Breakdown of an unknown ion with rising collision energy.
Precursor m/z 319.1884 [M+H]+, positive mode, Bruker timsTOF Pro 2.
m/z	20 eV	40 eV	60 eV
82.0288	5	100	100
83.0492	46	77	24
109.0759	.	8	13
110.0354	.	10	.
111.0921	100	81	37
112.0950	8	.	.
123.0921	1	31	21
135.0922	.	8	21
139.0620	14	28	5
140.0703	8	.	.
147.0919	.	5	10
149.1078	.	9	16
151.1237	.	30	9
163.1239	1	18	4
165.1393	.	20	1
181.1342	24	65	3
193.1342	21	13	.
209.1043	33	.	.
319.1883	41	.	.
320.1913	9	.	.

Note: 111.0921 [C6H11N2+] is the top peak at low CE, replaced by 82.0288 [C4H4NO+] once the energy is high.
- For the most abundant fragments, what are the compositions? 209.1043 C9H13N4O2+; 193.1342 C11H17N2O+; 181.1342 C10H17N2O+; 165.1393 C10H17N2+; 163.1239 C10H15N2+; 151.1237 C9H15N2+; 149.1078 C9H13N2+; 139.0620 C5H7N4O+
- Elemental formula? C15H22N6O2
- Proper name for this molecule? 1-methyl-N-{[(2S,3R)-2-(1,3,5-trimethyl-1H-pyrazol-4-yl)oxolan-3-yl]methyl}-1H-1,2,3-triazole-5-carboxamide
- Write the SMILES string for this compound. Cc1nn(C)c(C)c1C1OCCC1CNC(=O)c1cnnn1C
